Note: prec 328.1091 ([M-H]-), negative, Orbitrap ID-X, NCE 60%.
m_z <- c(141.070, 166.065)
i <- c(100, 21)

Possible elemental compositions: C20H15N3O2 (-0.2 ppm), C12H19N5O4S (+1.8 ppm), C11H24ClN3O4S (-3.7 ppm), C15H15F4N3O (+3.8 ppm); 28 CHNOPSFCl formulas within 5 ppm
State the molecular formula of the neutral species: C20H15N3O2
What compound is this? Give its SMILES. O=C(Cc1cccc2ccccc12)Nc1cc(-c2ccccn2)no1
Name: 2-(NAPHTHALEN-1-YL)-N-[3-(PYRIDIN-2-YL)-1,2-OXAZOL-5-YL]ACETAMIDE
